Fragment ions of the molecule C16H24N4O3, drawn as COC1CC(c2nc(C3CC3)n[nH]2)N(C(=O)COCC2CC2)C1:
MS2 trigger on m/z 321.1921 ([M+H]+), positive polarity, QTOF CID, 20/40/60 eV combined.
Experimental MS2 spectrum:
[321.1923 [50%]; 267.1456 [100%]; 249.1345 [13%]; 235.1190 [9%]; 209.1400 [12%]; 177.1133 [9%]; 160.0871 [42%]; 136.0873 [16%]; 132.0646 [24%]; 110.0714 [20%]; 78.0339 [6%]; 74.0603 [18%]]
Collision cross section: 179.1
